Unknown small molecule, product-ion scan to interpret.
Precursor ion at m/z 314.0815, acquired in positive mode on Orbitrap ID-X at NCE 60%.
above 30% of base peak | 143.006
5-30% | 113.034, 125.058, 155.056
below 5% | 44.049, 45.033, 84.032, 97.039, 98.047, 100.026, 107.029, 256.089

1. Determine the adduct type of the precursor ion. [M+H]+
2. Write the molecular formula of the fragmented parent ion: C12H14ClFN5O2+
3. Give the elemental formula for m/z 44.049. C2H6N+
4. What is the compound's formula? C12H13ClFN5O2
5. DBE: 8
6. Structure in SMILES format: Nc1nonc1C(=O)NCCNCc1c(F)cccc1Cl
